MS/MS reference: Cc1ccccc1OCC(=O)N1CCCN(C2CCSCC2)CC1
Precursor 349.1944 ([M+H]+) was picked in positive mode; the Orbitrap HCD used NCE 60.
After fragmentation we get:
mz_array = [58.065,58.995,67.054,70.065,83.072,91.054,99.067,100.075,101.042,101.107,121.064,174.103]
intensity_array = [0.19,0.83,0.69,0.19,0.13,0.16,0.35,0.14,1.00,0.14,0.42,0.16]
